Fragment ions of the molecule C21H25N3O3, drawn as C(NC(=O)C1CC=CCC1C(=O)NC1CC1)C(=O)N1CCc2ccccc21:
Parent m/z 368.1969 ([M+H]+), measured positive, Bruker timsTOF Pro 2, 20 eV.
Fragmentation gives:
MAJOR (>30%): 192.1027 [C11H14NO2+]; 249.1239 [C13H17N2O3+]; 311.1396 [C18H19N2O3+]
MODERATE (5-30%): 120.0816 [C8H10N+]; 164.0715 [C9H10NO2+]; 177.1033 [C10H13N2O+]; 192.0666 [C10H10NO3+]
MINOR (<5%): 350.1869 [C21H24N3O2+]; 368.1978 [C21H26N3O3+]
